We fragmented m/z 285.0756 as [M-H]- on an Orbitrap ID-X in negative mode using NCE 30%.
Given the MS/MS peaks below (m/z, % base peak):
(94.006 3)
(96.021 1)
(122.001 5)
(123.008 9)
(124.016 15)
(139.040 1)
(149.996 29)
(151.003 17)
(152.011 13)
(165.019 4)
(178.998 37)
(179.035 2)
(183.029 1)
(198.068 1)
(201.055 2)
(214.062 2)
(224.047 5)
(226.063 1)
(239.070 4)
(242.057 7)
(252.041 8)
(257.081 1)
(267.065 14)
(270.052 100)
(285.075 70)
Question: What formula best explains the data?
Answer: C16H14O5
Question: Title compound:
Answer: 7-Hydroxy-6-methoxydihydroflavonol
Question: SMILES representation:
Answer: COc1cc2c(cc1O)OC(c1ccccc1)C(O)C2=O
